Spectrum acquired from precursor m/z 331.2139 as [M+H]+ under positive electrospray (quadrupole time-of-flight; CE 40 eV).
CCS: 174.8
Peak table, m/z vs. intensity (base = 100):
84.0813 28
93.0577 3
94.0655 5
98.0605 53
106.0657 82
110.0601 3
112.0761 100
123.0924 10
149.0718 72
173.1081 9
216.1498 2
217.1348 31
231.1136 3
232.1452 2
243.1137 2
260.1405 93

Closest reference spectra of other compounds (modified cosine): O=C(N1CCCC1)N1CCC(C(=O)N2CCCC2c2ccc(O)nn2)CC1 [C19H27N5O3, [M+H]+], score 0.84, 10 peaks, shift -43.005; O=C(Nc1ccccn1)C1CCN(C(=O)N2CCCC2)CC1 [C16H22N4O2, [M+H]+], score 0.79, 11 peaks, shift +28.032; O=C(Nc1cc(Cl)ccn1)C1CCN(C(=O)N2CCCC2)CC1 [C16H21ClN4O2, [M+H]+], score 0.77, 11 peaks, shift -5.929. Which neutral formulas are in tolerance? C15H27FN4O3 (-0.3 ppm), C18H26N4O2 (+3.2 ppm), C15H30N4O2S (-7.0 ppm), C11H23FN10O (+7.8 ppm); 19 CHNOPSFCl formulas within 10 ppm. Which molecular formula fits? C18H26N4O2. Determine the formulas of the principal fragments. 260.1405 C14H18N3O2+; 112.0761 C6H10NO+; 106.0657 C7H8N+. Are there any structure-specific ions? 84.0813 = tetrahydropyridinium (piperidine type). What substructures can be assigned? amide; urea; pyridine; piperidine; pyrrolidine. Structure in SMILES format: C1CCCN1C(=O)N1CCC(C(=O)NCCc2cccnc2)CC1.
